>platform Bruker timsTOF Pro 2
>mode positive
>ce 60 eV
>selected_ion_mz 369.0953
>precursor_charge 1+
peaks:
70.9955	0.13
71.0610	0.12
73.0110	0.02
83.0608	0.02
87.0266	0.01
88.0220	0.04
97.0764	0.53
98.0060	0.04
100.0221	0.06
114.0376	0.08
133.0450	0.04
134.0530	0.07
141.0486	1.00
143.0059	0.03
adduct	[M+H]+
formula	C16H18ClFN4OS
smiles	C1C(NC(=O)NCc2csc(N(C)C)n2)C1c1ccc(Cl)c(F)c1
name	3-[(1R,2S)-2-(4-chloro-3-fluorophenyl)cyclopropyl]-1-{[2-(dimethylamino)-1,3-thiazol-4-yl]methyl}urea
